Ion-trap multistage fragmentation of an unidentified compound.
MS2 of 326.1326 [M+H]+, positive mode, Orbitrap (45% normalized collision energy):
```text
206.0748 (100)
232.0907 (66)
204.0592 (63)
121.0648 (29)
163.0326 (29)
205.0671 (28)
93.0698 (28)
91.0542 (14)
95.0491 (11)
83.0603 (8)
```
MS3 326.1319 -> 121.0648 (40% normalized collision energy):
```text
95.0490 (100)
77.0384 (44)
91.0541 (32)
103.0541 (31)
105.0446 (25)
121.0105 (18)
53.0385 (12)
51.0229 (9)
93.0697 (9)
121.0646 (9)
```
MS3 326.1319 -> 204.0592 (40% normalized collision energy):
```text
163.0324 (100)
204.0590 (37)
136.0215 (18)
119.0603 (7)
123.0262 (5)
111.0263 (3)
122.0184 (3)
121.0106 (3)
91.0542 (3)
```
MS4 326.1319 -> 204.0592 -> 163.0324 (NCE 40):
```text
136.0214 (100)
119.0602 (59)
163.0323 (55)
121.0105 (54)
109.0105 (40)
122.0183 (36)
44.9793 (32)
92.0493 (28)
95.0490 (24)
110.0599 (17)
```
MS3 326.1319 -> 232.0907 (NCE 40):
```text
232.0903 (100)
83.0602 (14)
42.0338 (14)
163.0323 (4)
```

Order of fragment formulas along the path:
C18H20N3OS+ -(C10H11N3S)-> C8H9O+
C18H20N3OS+ -(C8H10O)-> C10H10N3S+ -(C2H3N)-> C8H7N2S+
C18H20N3OS+ -(C6H6O)-> C12H14N3S+
{"formula": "C18H19N3OS", "smiles": "c1ccc(-n2c(C)nnc2SCCOc2ccccc2)cc1C"}
